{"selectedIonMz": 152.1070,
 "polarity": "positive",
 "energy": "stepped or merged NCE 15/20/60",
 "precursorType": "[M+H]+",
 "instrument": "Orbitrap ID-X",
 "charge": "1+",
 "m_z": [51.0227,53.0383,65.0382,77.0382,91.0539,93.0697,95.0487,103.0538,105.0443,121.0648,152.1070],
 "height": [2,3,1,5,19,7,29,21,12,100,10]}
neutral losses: CH5N (methylamine) to 121.0648
formula: C9H13NO
name: N-Methyltyramine
smiles: CNCCc1ccc(O)cc1
reported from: Hordeum vulgare, Vachellia rigidula, Senegalia berlandieri, Homo sapiens and 18 more
